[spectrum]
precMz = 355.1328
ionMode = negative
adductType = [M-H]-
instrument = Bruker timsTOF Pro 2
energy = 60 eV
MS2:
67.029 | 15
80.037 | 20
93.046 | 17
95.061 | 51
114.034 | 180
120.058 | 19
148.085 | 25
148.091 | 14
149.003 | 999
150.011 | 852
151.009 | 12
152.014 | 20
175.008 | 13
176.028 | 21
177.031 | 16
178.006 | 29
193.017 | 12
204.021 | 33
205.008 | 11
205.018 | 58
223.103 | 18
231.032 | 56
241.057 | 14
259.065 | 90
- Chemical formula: C19H21ClN4O
- Propose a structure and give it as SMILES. c1cn(CC)c(C2CCCCN2C(=O)c2cc3cc(Cl)ccc3[nH]2)n1
